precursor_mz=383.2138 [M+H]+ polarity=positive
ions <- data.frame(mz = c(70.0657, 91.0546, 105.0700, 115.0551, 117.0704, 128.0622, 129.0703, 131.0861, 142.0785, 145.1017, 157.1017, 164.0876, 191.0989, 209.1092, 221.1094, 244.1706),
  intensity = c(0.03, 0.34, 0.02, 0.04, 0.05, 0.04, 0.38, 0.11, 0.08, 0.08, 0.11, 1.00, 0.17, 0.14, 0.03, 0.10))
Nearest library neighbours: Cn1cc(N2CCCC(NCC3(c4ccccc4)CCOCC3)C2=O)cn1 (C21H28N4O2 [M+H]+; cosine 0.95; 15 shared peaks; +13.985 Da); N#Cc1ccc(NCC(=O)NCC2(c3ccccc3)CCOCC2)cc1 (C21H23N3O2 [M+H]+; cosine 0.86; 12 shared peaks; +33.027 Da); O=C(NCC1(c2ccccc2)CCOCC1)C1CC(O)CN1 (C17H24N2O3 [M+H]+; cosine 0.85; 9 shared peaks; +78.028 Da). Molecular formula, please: C23H27FN2O2. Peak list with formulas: 209.1092 C11H14FN2O+, 191.0989 C11H12FN2+, 164.0876 C10H11FN+, 129.0703 C10H9+, 91.0546 C7H7+. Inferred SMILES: C1CC(NCC2(c3ccccc3)CCOCC2)C(=O)N(c2cccc(F)c2)C1. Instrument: Bruker timsTOF Pro 2. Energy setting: 40 eV. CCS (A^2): 197.3.
